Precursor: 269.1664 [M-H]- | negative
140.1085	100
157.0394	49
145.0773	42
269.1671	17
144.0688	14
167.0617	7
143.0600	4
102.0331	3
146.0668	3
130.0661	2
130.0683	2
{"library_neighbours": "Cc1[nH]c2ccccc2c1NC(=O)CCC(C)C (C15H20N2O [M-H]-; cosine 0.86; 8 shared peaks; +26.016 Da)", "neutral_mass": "270.1732", "formula": "C17H22N2O", "groups": "amide, benzene ring, indole", "smiles": "Cc1[nH]c2ccccc2c1NC(=O)CC1(C)CCCC1", "instrument": "Bruker timsTOF Pro 2", "collision_energy": "40 eV", "ccs": "166.5"}
